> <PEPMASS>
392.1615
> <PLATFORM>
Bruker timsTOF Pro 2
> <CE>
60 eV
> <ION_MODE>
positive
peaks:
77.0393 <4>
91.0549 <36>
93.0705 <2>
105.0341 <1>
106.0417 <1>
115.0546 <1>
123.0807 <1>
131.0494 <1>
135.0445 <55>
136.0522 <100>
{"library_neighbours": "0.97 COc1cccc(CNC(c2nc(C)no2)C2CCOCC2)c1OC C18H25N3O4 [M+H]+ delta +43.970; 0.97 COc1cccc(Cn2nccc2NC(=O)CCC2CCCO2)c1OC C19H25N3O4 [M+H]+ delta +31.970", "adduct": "[M+H]+", "formula": "C22H21N3O4", "diagnostic_ions": "91.0549 = benzyl/tropylium; 77.0393 = phenyl", "smiles": "COc1cccc(Cn2nccc2NC(=O)C2=Cc3ccccc3OC2)c1OC"}
